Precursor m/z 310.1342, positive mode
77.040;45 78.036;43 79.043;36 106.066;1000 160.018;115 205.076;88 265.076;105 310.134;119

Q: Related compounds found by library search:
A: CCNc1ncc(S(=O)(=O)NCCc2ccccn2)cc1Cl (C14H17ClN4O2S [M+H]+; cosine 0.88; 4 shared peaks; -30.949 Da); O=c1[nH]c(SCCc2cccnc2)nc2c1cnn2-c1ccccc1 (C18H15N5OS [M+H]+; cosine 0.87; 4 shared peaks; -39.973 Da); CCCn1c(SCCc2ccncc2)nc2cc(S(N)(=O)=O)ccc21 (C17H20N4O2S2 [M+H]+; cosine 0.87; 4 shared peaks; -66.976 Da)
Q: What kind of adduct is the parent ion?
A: [M+H]+
Q: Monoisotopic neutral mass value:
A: 309.1259
Q: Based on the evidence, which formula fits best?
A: C13H19N5O2S
Q: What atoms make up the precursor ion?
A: C13H20N5O2S+
Q: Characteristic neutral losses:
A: C2H7N (dimethylamine or ethylamine) to 265.076
Q: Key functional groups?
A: sulfonamide, pyridine
Q: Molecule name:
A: N,N-dimethyl-2-{1-[(1S)-1-(pyridin-3-yl)ethyl]-1H-1,2,3-triazol-4-yl}ethane-1-sulfonamide
Q: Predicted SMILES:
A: CN(C)S(=O)(=O)CCc1cn(C(C)c2cccnc2)nn1
Q: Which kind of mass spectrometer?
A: Bruker timsTOF Pro 2
Q: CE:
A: 20/40/60 eV combined
Q: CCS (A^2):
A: 234.4
